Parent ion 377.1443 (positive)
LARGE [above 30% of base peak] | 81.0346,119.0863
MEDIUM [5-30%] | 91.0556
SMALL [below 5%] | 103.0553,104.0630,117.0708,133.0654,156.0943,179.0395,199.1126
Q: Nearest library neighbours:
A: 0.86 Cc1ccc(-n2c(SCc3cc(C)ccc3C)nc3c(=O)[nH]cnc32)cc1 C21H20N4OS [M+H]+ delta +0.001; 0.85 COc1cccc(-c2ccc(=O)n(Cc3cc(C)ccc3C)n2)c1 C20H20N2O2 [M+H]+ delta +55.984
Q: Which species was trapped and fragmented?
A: [M+H]+
Q: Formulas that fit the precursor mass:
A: C19H27Cl2FO2 (-0.5 ppm), C21H20N4OS (+3.3 ppm), C14H21FN4O7 (-6.4 ppm), C23H21ClN2O (+7.4 ppm), C11H21F4N6O2P (-7.8 ppm); 114 CHNOPSFCl formulas within 10 ppm
Q: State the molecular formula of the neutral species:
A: C21H20N4OS
Q: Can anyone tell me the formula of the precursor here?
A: C21H21N4OS+
Q: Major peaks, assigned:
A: 119.0863 C9H11+, 91.0556 C7H7+, 81.0346 C5H5O+
Q: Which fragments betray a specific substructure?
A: 91.0556 = benzyl/tropylium
Q: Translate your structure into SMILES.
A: Cc1ccc(CSc2nnc(-c3ccccn3)n2Cc2ccco2)cc1C
Q: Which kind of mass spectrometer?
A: Bruker timsTOF Pro 2
Q: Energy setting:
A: 40 eV
Q: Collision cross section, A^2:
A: 187.2
